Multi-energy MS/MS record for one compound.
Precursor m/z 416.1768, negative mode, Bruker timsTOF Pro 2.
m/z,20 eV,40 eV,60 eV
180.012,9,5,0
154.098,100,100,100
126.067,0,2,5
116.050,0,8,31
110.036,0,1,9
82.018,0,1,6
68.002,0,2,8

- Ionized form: [M-H]-
- Fragment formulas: 154.098 C7H12N3O-; 116.050 C8H6N-
- State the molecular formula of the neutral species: C20H27N5O3S
- Write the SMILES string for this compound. CCN(CC)Cc1nc(C2(NS(=O)(=O)c3cc(C#N)ccc3C)CCCC2)no1
- Can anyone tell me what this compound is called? 5-cyano-N-(1-{5-[(diethylamino)methyl]-1,2,4-oxadiazol-3-yl}cyclopentyl)-2-methylbenzene-1-sulfonamide
